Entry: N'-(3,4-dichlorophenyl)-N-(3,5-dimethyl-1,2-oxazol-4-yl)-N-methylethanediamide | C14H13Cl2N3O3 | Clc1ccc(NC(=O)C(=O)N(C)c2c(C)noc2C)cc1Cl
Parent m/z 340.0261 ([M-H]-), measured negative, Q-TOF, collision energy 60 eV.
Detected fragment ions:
+++, above 30% of base peak: 200.999, 159.973
++, 5-30%: 198.961, 184.969, 117.046, 123.996, 149.977, 110.048
CCS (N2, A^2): 174.9
